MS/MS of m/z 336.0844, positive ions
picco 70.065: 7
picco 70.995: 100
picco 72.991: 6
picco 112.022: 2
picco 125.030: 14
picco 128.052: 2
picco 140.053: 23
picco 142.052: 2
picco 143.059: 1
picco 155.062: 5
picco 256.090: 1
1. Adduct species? [M+H]+
2. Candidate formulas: C15H17N3O2S2 (+2.7 ppm), C7H20Cl2N7O2P (-6.5 ppm), C19H13NO5 (-6.7 ppm), C12H18F5NS2 (-8.8 ppm); 88 CHNOPSFCl formulas within 10 ppm
3. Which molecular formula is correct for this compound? C15H17N3O2S2
4. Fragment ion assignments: 140.053 C7H10NS+, 125.030 C6H7NS+
5. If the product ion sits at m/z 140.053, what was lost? C8H8N2O2S
6. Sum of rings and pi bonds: 9
7. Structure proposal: CCCc1nc(CN(c2cccc(C#N)c2)S(C)(=O)=O)cs1
8. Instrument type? Bruker timsTOF Pro 2
9. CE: 60 eV
10. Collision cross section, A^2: 177.0
